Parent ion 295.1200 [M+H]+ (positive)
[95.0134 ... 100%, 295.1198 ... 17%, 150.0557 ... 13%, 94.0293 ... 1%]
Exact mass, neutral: 294.1117
Anyone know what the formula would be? C16H14N4O2
Degrees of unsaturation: 12
Can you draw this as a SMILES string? O=C(c1ccoc1)N1CC(n2cc(-c3ccccc3)nn2)C1
Identify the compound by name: 1-[1-(furan-3-carbonyl)azetidin-3-yl]-4-phenyl-1H-1,2,3-triazole
Instrument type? Bruker timsTOF Pro 2
CE: 20/40/60 eV combined
Collision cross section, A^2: 172.8
